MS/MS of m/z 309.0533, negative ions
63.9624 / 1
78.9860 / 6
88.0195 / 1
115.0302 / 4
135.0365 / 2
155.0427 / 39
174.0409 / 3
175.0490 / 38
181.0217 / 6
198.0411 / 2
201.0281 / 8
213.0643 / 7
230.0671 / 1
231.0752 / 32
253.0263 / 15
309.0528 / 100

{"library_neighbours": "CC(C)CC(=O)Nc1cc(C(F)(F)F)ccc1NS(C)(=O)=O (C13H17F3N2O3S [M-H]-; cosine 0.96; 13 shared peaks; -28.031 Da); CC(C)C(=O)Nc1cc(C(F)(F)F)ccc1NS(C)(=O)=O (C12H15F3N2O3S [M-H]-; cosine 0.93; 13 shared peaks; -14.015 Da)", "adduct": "[M-H]-", "candidate_formulas": "C7H17Cl2FN4O4 (-1.7 ppm), C11H13F3N2O3S (+2.2 ppm), C9H10N8O3S (+3.0 ppm), C11H8F2N6O3 (-6.5 ppm), C12H14F3O4P (+7.7 ppm); 75 CHNOPSFCl formulas within 10 ppm", "formula": "C11H13F3N2O3S", "fragments": "253.0263 C8H8F3N2O2S-; 231.0752 C10H10F3N2O-; 201.0281 C8H4F3N2O-; 175.0490 C7H6F3N2-; 155.0427 C7H5F2N2-", "smiles": "CCC(=O)Nc1cc(C(F)(F)F)ccc1NS(C)(=O)=O", "instrument": "Bruker timsTOF Pro 2", "collision_energy": "20/40/60 eV combined", "ccs": "164.4"}
